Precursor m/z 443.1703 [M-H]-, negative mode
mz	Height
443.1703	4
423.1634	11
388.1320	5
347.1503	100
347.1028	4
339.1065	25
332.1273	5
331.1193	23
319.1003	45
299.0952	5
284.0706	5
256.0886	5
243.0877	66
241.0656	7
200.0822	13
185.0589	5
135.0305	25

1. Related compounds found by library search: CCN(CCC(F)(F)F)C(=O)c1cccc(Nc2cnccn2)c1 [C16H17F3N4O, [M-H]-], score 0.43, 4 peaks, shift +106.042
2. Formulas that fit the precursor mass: C23H23F3N4O2 (+0.6 ppm), C17H30F6O4S (+1.5 ppm), C28H28O3S (+3.7 ppm); 100 CHNOPSFCl formulas within 5 ppm
3. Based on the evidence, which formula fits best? C23H23F3N4O2
4. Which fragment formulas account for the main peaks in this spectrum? 423.1634 C23H21F2N4O2-, 388.1320 C22H17FN4O2-, 347.1503 C20H19N4O2-, 331.1193 C19H15N4O2-, 256.0886 C14H11FN3O-, 243.0877 C12H11N4O2-, 200.0822 C11H10N3O-, 135.0305 C5H3N4O-
5. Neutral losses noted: FH (hydrogen fluoride) to 423.1634
6. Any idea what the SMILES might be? COc1ccc(C2CC(C(F)(F)F)n3ncc(C(=O)NCCc4ccccc4)c3N2)cc1
7. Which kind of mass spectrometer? Orbitrap ID-X
8. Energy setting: NCE 45
